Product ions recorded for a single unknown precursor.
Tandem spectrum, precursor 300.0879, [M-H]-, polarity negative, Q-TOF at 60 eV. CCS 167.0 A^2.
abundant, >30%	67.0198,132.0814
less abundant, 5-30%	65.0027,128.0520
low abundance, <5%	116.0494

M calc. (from [M-H]-): 300.0879 + 1.0073 = 301.0952 Da
formula_candidates=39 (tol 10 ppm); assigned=C16H15NO5; error=+0.5 ppm; rdbe=10
Can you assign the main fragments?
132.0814 C9H10N-, loss of C7H4O5
128.0520 C9H6N-, loss of C7H8O5
116.0494 C8H6N-, loss of C8H8O5
67.0198 C4H3O-, loss of C12H11NO4
65.0027 C4HO-, loss of C12H13NO4
Conclusion: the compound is c1cc(NC(=O)c2coc(CO)c2)ccc1C1CC1C(=O)O, formula C16H15NO5.
Stereochemistry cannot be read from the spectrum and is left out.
